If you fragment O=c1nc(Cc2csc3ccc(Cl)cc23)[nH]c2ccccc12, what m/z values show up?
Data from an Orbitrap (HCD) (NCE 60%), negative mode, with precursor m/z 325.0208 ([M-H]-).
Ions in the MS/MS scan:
# Big peaks (over 30%)
205.9828
# Mid-size peaks (5 to 30%)
41.9980; 116.0372; 145.0399; 288.0351; 289.0430; 292.0407; 325.0207
# Small peaks (up to 5%)
256.0641; 261.0496; 287.0292
